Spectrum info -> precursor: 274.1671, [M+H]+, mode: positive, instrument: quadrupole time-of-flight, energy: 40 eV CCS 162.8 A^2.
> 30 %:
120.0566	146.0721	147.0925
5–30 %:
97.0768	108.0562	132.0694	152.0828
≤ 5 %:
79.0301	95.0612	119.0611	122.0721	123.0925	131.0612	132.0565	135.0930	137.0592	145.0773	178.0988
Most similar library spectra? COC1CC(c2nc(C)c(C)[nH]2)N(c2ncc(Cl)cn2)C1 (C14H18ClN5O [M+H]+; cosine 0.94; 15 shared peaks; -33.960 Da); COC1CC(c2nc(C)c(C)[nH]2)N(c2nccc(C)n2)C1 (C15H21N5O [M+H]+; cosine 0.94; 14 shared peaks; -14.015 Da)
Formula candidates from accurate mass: C6H21ClFN9 (+2.1 ppm), C14H19N5O (+3.2 ppm), C13H24ClN3O (-3.5 ppm); 10 CHNOPSFCl formulas within 10 ppm
Which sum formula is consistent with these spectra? C14H19N5O
Precursor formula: C14H20N5O+
Q: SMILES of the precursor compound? COC1CC(c2nc(C)c(C)[nH]2)N(c2ncccn2)C1
Compound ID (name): 2-[(2S,4R)-2-(4,5-dimethyl-1H-imidazol-2-yl)-4-methoxypyrrolidin-1-yl]pyrimidine
